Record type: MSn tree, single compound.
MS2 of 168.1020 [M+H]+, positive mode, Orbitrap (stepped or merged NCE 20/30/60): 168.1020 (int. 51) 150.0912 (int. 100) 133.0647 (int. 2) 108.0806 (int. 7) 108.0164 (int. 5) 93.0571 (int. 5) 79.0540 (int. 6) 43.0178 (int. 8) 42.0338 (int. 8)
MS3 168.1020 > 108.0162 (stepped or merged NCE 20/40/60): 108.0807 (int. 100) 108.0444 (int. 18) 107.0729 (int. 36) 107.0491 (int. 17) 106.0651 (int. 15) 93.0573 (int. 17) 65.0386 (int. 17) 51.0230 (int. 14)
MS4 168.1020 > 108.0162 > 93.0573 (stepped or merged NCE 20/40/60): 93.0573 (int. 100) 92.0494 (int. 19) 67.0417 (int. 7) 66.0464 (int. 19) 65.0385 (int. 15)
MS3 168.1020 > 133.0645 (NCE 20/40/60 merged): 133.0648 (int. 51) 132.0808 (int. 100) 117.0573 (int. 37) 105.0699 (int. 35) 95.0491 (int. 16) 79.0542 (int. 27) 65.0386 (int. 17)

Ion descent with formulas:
C9H14NO2+ -(H5NO)-> C9H9O+
Q: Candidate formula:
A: C9H13NO2
Q: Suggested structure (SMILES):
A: CC(=O)C1=C(C)NC(C)CC1=O
